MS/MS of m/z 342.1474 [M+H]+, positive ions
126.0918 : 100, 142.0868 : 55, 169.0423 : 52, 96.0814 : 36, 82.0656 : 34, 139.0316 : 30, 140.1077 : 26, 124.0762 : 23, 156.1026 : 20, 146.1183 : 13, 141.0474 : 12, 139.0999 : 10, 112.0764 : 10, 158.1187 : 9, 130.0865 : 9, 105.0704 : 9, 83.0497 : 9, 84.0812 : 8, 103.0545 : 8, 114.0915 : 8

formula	C17H24ClNO4
smiles	COCC1(CO)CCN(C(=O)COc2cc(C)c(Cl)c(C)c2)C1
instrument	Bruker timsTOF Pro 2
collision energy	40 eV
ccs	187.1
